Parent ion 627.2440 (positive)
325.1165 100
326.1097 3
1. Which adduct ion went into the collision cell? [2M+Na]+
2. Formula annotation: C16H18N2O4
3. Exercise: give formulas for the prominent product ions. 325.1165 C16H18N2NaO4+
4. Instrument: Bruker timsTOF Pro 2
5. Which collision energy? 40 eV
6. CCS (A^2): 286.6
